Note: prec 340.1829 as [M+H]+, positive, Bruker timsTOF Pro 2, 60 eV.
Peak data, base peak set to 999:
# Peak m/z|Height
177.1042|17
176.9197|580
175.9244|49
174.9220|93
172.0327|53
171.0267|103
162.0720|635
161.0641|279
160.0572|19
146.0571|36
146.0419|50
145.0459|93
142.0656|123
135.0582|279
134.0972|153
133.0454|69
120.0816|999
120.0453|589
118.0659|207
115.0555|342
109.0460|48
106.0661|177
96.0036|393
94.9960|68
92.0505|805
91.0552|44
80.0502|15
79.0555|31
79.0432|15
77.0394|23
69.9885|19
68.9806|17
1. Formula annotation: C20H22FN3O
2. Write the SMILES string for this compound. CC(C)C(C(=O)NCCc1c[nH]c2cc(F)ccc12)c1cccnc1
